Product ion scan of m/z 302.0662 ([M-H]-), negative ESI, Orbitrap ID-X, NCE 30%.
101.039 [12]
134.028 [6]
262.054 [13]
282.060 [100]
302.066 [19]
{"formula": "C13H15F2NO3S", "precursor_ion": "C13H14F2NO3S-", "fragments": "282.060 C13H13FNO3S-, 262.054 C13H12NO3S-, 134.028 C4H8NO2S-, 101.039 C8H5-", "groups": "amide; sulfonamide; benzene ring", "smiles": "CC1(S(=O)(=O)NC(=O)C(F)(F)Cc2ccccc2)CC1"}
